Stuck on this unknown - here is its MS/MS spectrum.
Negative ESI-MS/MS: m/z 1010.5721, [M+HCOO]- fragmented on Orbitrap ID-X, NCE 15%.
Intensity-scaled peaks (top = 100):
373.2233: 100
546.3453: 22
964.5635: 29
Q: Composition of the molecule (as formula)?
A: C52H79N5O12
Q: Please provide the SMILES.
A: COC1CC2CCC(C)C(O)(O2)C(=O)C(=O)N2CCCCC2C(=O)OC(C(C)CC2CCC(n3cnnn3)C(OC)C2)CC(=O)C(C)C=C(C)C(O)C(OC)C(=O)C(C)CC(C)C=CC=CC=C1C
Q: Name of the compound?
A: Zotarolimus
